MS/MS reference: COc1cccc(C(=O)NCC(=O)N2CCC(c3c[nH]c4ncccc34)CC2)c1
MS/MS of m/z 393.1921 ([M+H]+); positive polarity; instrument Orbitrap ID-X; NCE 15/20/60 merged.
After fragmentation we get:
m/z|norm. int.|ion
202.134|100|C12H16N3+
135.044|37|C8H7O2+
84.080|22|C5H10N+
125.059|10|
119.060|9|C7H7N2+
192.066|8|C10H10NO3+
56.049|7|C3H6N+
55.054|4|C4H7+
393.193|4|C22H25N4O3+
95.049|4|C6H7O+
185.107|3|C12H13N2+
121.065|2|
